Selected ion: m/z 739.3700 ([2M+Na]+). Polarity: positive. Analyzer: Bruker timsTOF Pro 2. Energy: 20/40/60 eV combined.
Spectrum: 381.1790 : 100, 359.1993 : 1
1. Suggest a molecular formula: C20H26N2O4
